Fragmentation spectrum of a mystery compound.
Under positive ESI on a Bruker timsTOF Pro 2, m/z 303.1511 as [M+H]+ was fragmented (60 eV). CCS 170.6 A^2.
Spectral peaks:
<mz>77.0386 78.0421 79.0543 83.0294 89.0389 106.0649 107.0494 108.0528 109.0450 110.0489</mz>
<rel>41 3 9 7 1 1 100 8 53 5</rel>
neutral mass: 302.1431
precursor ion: C17H20FN2O2+
fragments: 109.0450 C7H6F+; 107.0494 C7H7O+; 79.0543 C6H7+; 77.0386 C6H5+
diagnostic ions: 109.0450 = fluorobenzyl; 107.0494 = hydroxybenzyl; 77.0386 = phenyl
formula: C17H19FN2O2
rdbe: 9
groups: phenol, urea, benzene ring, aryl fluoride
smiles: c1cc(O)ccc1CN(CC)C(=O)NCc1ccc(F)cc1
